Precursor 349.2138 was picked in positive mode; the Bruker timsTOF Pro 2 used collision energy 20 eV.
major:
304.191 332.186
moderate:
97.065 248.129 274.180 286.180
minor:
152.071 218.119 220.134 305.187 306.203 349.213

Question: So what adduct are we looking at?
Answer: [M+H]+
Question: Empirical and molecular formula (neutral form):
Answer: C19H28N2O4
Question: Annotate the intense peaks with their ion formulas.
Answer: 332.186 C19H26NO4+; 304.191 C18H26NO3+; 274.180 C17H24NO2+
Question: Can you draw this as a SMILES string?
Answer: CCC(C)c1ccccc1OCC(=O)NCC1(C(N)=O)CCOCC1
